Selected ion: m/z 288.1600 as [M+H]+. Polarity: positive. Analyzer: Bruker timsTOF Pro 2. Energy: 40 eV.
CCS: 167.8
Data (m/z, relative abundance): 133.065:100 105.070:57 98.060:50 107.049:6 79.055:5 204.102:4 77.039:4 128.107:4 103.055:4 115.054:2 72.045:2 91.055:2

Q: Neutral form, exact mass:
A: 287.1521
Q: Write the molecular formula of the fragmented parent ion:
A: C17H22NO3+
Q: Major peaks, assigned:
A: 133.065 C9H9O+; 105.070 C8H9+; 98.060 C5H8NO+
Q: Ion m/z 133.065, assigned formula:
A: C9H9O+
Q: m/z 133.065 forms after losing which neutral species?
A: C8H13NO2
Q: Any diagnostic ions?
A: 77.039 = phenyl
Q: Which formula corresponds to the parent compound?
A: C17H21NO3
Q: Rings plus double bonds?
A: 8
Q: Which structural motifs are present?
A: amide, benzene ring, morpholine
Q: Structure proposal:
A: O=C(C1CCc2ccccc2O1)N1CCOCC12CCC2
